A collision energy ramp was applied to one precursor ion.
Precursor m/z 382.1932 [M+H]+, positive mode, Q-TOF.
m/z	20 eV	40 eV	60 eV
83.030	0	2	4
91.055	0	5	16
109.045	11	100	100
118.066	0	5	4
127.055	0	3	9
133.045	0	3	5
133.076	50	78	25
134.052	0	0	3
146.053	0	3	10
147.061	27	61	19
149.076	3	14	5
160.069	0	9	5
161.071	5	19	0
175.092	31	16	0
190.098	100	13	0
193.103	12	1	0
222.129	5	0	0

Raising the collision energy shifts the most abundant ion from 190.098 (C10H12N3O+) to 109.045 (C7H6F+).
- Neutral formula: C22H24FN3O2
- Identify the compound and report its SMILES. Cc1ccc(-c2noc(CNC3(Cc4ccc(F)cc4)CCOCC3)n2)cc1
